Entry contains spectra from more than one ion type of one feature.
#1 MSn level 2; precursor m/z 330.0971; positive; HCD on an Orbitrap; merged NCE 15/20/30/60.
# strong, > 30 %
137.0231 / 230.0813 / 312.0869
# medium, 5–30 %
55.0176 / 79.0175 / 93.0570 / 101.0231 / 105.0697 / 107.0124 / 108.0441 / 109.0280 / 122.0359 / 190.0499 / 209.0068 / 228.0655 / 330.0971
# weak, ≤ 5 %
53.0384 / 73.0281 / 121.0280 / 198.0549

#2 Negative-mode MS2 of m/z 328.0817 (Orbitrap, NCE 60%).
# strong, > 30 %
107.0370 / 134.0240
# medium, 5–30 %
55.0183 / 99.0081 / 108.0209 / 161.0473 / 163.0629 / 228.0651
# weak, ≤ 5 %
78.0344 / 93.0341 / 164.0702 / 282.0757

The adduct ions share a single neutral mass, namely 329.0898 from 330.0971 as [M+H]+, 329.0890 from 328.0817 as [M-H]-.
Elemental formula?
C17H15NO6
Key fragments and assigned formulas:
from the [M+H]+ precursor, 312.0869 C17H14NO5+; 230.0813 C13H12NO3+; 137.0231 C7H5O3+; 108.0441 C6H6NO+; 107.0124 C6H3O2+
Annotated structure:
O=C(O)CCC(=O)Nc1ccc(Oc2ccc3c(c2)OCO3)cc1
